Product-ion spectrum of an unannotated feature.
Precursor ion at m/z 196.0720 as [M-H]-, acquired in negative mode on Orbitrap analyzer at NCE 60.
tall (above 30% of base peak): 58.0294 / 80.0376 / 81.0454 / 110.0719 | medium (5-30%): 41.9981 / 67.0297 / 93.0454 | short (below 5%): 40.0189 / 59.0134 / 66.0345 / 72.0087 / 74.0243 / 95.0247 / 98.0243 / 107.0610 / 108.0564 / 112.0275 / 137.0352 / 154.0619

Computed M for [M-H]-: 196.0720 + 1.0073 = 197.0793
At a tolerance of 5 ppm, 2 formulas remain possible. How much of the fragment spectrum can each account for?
C6H13F2N3S -2.8 ppm, 70%
C8H11N3O3 -3.9 ppm, 100%
Assigning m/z 58.0294 as C2H4NO- works for C8H11N3O3; the same peak has no subformula in C6H13F2N3S.
The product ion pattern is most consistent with C8H11N3O3 (mass error -3.9 ppm, RDBE 5).
Subformula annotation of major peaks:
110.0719 C5H8N3-, loss of C3H2O3
93.0454 C5H5N2-, loss of C3H5NO3
81.0454 C4H5N2-, loss of C4H5NO3
80.0376 C4H4N2-, loss of C4H6NO3
67.0297 C3H3N2-, loss of C5H7NO3
58.0294 C2H4NO-, loss of C6H6N2O2
41.9981 CNO-, loss of C7H10N2O2; cyanate
Fragment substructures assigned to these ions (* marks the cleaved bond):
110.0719 *NC(*)Cc1cnc[nH]1
93.0454 *C(*)Cc1cnc[nH]1
81.0454 *Cc1cnc[nH]1
80.0376 *Cc1cnc[nH]1
NPClassifier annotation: Amino acids and Peptides > Small peptides > Dipeptides
Organism(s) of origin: Caenorhabditis elegans
Identification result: N-Acetyl-L-histidine (C8H11N3O3) with SMILES OC(=O)C(Cc1cnc[nH]1)NC(C)=O.
